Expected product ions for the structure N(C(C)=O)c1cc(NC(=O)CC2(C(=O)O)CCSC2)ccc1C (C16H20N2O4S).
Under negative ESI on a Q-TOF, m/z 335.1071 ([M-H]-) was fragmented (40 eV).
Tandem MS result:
> 30 %:
121.0780 [C7H9N2-] 163.0874 [C9H11N2O-] 189.0665 [C10H9N2O2-] 257.1304 [C15H17N2O2-]
5–30 %:
81.0351 [C5H5O-] 93.0343 [C6H5O-] 147.0550 [C8H7N2O-]
≤ 5 %:
215.1189 [C13H15N2O-]
CCS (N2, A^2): 183.5
